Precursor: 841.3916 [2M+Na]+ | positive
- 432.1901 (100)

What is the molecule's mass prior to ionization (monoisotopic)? 409.2002. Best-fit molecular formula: C23H27N3O4. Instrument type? Bruker timsTOF Pro 2. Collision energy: 40 eV. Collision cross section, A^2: 288.0.
